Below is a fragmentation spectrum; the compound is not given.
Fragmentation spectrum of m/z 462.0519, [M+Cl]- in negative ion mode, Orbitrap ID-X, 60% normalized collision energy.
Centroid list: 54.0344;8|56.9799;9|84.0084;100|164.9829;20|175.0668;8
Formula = C21H18FN3O2S2
Smiles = Cn1nc(-c2ccc(F)cc2)cc1C(=O)NCC(O)c1ccc(-c2cccs2)s1
